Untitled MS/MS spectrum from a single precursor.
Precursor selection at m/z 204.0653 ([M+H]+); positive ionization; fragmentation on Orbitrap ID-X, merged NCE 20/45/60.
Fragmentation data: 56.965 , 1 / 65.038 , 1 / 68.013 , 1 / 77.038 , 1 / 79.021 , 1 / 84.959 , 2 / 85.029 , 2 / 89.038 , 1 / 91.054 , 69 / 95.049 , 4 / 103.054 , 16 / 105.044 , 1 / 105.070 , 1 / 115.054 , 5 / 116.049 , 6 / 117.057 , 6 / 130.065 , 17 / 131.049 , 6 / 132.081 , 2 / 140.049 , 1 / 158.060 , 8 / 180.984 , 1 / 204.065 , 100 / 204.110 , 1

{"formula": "C11H9NO3", "smiles": "O=C(O)c1ncc(Cc2ccccc2)o1"}
